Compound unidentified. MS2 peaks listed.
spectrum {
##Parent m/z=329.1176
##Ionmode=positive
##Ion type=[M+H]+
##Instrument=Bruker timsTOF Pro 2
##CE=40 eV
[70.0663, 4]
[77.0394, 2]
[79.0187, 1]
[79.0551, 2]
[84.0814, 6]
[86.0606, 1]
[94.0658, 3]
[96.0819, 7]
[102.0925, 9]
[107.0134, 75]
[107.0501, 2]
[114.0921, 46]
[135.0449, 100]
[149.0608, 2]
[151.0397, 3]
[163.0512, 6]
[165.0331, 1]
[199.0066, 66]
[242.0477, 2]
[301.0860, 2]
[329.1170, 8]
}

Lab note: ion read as [M+H]+, so M = 329.1176 - 1.0073 = 328.1103 Da.
Taking C14H20N2O5S from the 68 candidates at 10 ppm (+3.1 ppm error, RDBE 6).
Interpretation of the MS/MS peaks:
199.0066 C8H7O4S+, loss of C6H14N2O
135.0449 C8H7O2+, loss of C6H14N2O3S
114.0921 C6H12NO+, loss of C8H9NO4S
107.0134 C6H3O2+, loss of C8H18N2O3S
102.0925 C5H12NO+, loss of C9H9NO4S
Identified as O=S(=O)(NCC1CNCCCO1)c1cccc2c1OCCO2 (molecular formula C14H20N2O5S).
